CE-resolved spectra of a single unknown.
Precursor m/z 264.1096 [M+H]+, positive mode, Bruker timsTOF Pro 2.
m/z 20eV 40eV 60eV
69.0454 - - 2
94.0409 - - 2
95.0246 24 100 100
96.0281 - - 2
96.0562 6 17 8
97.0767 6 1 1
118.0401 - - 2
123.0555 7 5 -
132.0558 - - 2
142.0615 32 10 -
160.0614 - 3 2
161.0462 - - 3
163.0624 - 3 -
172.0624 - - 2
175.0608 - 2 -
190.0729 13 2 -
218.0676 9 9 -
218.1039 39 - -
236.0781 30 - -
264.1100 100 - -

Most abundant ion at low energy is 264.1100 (C11H14N5O3+); at high energy it is 95.0246 (C4H3N2O+).
What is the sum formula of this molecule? C11H13N5O3. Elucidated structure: CCn1nccc1C(=O)Nc1cnn(CC(=O)O)c1.
